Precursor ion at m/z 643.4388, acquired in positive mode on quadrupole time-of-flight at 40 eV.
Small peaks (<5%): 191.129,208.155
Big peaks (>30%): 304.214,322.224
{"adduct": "[2M+H]+", "formula": "C16H27N5O2", "precursor_ion": "C32H55N10O4+", "fragments": "322.224 C16H28N5O2+, 304.214 C16H26N5O+, 191.129 C10H15N4+", "smiles": "CC1CC(C(=O)NCC2CC(c3nnc(N(C)C)[nH]3)CC2O)C1"}
